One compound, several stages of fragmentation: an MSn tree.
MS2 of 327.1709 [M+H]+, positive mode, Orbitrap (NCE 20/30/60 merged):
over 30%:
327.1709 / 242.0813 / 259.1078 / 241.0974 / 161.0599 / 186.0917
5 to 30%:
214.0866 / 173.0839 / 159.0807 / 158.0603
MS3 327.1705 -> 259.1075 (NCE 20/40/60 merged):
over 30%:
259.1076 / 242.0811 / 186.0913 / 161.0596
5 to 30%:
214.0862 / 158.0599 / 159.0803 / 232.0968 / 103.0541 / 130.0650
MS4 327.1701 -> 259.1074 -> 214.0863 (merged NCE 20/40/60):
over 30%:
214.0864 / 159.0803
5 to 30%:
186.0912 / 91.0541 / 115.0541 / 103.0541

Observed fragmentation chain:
C19H23N2O3+ -(C5H8)-> C14H15N2O3+ -(CH3NO)-> C13H12NO2+
formula	C19H22N2O3
smiles	CC1Cc2cc(-c3cc(CC(=O)NC4CCCC4)no3)ccc2O1
